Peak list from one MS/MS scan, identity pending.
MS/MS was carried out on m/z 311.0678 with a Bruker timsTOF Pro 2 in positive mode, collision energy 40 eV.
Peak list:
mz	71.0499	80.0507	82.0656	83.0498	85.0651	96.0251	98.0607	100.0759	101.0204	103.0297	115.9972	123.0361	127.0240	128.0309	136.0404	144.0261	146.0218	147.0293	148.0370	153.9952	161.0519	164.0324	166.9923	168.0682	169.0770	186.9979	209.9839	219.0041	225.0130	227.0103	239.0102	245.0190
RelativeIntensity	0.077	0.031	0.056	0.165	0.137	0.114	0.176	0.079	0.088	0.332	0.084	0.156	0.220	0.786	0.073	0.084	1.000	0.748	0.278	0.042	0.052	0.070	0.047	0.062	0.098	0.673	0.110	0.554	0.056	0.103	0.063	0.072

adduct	[M+H]+
formula	C11H13F3N2O3S
smiles	O=S(=O)(NCC1CCCO1)c1cccnc1C(F)(F)F
